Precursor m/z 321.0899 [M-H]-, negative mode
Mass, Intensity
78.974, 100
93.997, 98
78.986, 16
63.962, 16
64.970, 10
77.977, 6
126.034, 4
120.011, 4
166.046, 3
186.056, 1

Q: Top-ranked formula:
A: C13H17F3N2O2S
Q: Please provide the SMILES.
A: CS(=O)(=O)NC1CCN(Cc2ccc(C(F)(F)F)cc2)C1
Q: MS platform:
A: Bruker timsTOF Pro 2
Q: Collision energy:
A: 60 eV
Q: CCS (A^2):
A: 174.5
